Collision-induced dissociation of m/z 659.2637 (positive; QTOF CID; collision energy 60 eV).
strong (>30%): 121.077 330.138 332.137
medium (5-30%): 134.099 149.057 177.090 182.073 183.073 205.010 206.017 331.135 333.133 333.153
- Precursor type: [2M+H]+
- Neutral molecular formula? C18H20ClN3O
- Assign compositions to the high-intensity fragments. 182.073 C10H13ClN+; 121.077 C7H9N2+
- Determine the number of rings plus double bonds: 10
- Groups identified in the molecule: amide; benzene ring; pyrazole; aryl chloride
- Assigned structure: c12[nH]ncc1C(C(=O)NC1(Cc3cccc(Cl)c3)CC1)CCC2
